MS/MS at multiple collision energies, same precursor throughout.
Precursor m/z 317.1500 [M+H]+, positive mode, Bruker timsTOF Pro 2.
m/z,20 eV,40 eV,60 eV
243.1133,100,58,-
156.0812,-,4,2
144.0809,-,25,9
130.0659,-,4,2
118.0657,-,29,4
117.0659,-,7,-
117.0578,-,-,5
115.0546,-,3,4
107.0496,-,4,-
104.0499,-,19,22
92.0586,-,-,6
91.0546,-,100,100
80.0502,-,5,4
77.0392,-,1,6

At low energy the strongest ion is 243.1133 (C14H15N2O2+), but at high energy 91.0546 (C7H7+) outgrows it.
fragments: 243.1133 C14H15N2O2+, 144.0809 C10H10N+, 118.0657 C8H8N+, 104.0499 C7H6N+, 91.0546 C7H7+
formula: C17H20N2O4
smiles: CCOC(C(=O)N1CC(c2cc(CO)on2)C1)c1ccccc1
